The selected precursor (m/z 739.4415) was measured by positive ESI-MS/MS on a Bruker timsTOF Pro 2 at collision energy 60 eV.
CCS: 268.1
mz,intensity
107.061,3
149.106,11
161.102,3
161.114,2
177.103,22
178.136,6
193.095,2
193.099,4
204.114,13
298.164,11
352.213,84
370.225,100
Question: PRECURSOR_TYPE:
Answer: [2M+H]+
Question: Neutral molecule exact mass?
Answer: 369.2165
Question: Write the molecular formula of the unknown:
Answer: C20H27N5O2
Question: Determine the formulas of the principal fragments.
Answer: 370.225 C20H28N5O2+; 352.213 C20H26N5O+; 204.114 C11H14N3O+; 177.103 C10H13N2O+; 149.106 C9H13N2+
Question: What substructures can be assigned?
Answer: amide, imidazole, pyrazole
Question: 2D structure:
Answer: CC1Cc2c(nn(C)c2C(=O)N2CCc3c(ncn3C3CCC3)C2)C(C)O1
